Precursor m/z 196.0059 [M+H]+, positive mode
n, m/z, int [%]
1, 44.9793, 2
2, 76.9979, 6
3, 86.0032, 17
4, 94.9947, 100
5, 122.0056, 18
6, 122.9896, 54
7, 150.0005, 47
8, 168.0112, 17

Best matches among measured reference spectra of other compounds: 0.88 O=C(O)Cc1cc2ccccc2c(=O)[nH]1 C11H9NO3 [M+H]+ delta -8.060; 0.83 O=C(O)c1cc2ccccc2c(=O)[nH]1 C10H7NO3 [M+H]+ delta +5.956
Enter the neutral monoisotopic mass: 194.9990
Empirical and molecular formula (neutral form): C8H5NO3S
SMILES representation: c1(C(=O)O)cc2ccsc2c(=O)[nH]1
MS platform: Orbitrap ID-X
Which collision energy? NCE 60
